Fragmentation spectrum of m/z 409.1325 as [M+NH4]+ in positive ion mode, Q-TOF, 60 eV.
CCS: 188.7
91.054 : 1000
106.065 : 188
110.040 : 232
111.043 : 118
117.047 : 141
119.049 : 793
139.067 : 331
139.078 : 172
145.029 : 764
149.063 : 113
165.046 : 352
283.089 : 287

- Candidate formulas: C13H27ClNO6PS (+0.4 ppm), C18H18FN3O4S (-3.9 ppm), C20H22ClNO3S (-5.7 ppm), C17H16F2N5O2P (-5.9 ppm); 156 CHNOPSFCl formulas within 10 ppm
- what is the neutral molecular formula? C18H18FN3O4S
- Major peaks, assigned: 283.089 C16H12FN2O2+; 165.046 C8H6FN2O+; 139.067 C7H8FN2+; 119.049 C8H7O+; 91.054 C7H7+
- Structure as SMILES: NC(=O)c1ccc(CC(=O)Nc2cc(N3CCCS3(=O)=O)ccc2F)cc1
